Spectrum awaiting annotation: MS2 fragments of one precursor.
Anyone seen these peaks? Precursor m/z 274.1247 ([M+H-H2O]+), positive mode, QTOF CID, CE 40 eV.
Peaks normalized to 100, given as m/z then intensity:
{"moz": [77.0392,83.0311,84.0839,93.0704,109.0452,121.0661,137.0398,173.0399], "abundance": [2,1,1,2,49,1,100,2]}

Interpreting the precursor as [M+H-H2O]+ gives M = 274.1247 + 17.0033, i.e. 291.1280 Da.
Mass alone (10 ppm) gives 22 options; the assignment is C16H18FNO3, error +3.1 ppm, RDBE 8.
Subformula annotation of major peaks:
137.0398 C8H6FO+, loss of C8H11NO
109.0452 C7H6F+, loss of C9H11NO2; fluorobenzyl
Assign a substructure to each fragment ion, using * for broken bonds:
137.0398 *C(=O)c1ccc(F)cc1C
109.0452 *c1ccc(F)cc1C
Result: 6-(4-fluoro-2-methylbenzoyl)-6-azaspiro[2.5]octane-1-carboxylic acid | C16H18FNO3 | c1(C)cc(F)ccc1C(=O)N1CCC2(CC1)CC2C(=O)O
